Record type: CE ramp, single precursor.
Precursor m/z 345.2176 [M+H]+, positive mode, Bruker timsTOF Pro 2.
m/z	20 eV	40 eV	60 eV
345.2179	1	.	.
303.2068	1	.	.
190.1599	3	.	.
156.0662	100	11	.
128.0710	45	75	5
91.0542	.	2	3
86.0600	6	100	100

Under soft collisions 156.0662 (C7H10NO3+) leads; under hard collisions 86.0600 (C4H8NO+) leads.
- Which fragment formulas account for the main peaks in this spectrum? 156.0662 C7H10NO3+, 128.0710 C6H10NO2+, 86.0600 C4H8NO+
- Assigned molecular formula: C20H28N2O3
- Connectivity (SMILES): CC(=O)N1CCOCC1C(=O)NCC1(Cc2ccccc2)CCCC1
